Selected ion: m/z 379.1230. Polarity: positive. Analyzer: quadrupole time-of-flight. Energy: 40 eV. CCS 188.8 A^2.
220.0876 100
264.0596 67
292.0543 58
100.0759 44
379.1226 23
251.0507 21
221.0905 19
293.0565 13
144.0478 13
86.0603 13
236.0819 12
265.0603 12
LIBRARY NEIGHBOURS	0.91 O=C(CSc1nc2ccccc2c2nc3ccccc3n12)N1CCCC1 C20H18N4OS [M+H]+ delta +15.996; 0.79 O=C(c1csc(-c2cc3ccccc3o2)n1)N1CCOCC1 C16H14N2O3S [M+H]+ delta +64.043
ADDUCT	[M+H]+
NEUTRAL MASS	378.1150
FORMULA	C20H18N4O2S
FRAGMENTS	292.0543 C16H10N3OS+; 264.0596 C15H10N3S+; 220.0876 C14H10N3+; 144.0478 C6H10NOS+; 100.0759 C5H10NO+
SMILES	O=C(CSc1nc2ccccc2c2nc3ccccc3n12)N1CCOCC1
